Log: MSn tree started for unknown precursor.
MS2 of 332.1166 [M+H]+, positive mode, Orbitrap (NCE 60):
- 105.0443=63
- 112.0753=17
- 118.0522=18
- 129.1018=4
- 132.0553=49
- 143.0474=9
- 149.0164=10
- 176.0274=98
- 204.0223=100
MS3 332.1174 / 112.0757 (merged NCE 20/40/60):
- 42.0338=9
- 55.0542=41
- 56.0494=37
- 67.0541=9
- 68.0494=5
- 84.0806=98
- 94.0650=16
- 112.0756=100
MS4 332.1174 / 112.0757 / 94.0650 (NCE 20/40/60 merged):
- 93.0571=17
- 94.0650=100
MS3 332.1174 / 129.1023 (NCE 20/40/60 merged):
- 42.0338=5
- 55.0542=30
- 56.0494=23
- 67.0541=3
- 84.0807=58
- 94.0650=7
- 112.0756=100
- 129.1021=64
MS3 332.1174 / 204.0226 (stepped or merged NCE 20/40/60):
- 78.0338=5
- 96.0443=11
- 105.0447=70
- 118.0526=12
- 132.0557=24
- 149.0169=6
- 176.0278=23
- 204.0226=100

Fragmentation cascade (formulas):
C15H18N5O2S+, minus C9H8N4OS gives C6H10NO+, minus H2O gives C6H8N+
C15H18N5O2S+, minus C9H5N3OS gives C6H13N2O+
C15H18N5O2S+, minus C6H12N2O gives C9H6N3OS+
Q: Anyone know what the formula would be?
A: C15H17N5O2S
Q: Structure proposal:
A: c1cccc(-c2nsc(C(=O)N3CCC(C(N)=O)CC3)c2N)n1
Q: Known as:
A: 1-[4-AMINO-3-(PYRIDIN-2-YL)-1,2-THIAZOLE-5-CARBONYL]PIPERIDINE-4-CARBOXAMIDE
